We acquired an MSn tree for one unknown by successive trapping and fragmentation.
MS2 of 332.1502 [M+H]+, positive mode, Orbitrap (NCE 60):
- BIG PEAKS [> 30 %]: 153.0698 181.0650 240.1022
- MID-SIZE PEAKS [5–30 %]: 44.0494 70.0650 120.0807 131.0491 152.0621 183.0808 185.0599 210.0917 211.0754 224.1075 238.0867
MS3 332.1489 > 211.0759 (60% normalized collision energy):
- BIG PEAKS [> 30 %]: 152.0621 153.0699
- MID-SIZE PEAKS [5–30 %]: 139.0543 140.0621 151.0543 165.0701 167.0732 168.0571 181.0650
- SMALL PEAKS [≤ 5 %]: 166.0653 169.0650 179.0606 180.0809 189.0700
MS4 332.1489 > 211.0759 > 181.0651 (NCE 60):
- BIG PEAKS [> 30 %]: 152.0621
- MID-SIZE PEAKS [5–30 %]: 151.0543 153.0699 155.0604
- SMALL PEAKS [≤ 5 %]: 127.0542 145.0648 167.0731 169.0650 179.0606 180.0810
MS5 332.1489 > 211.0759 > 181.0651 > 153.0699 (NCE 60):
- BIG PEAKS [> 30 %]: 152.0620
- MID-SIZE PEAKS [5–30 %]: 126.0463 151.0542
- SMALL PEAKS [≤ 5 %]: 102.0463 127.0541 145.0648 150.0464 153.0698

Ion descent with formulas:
C18H22NO5+ -(C4H11NO3)-> C14H11O2+ -(CH2O)-> C13H9O+ -(CO)-> C12H9+
1. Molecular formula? C18H21NO5
2. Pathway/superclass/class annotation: Alkaloids; Tyrosine alkaloids
3. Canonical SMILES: O1COc2cc3c(cc21)COC1(O)CN(C)C2CC(OC)C=CC321
4. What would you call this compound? Tazettine
5. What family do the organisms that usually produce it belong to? Amaryllidaceae
